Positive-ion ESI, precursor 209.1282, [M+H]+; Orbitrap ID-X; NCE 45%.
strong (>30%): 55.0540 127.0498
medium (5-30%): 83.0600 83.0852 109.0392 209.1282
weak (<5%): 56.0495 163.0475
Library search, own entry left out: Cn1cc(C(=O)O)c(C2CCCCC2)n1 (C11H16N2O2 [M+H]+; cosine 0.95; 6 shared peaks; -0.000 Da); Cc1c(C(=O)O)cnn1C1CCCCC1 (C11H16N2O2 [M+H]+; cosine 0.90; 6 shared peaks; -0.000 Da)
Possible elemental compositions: C11H16N2O2 (-1.2 ppm), C6H17ClN6 (+2.9 ppm)
Formula: C11H16N2O2
Interpreted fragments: 127.0498 C5H7N2O2+; 83.0600 C4H7N2+; 55.0540 C4H7+
Write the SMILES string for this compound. Cc1cc(C(=O)O)nn1C1CCCCC1
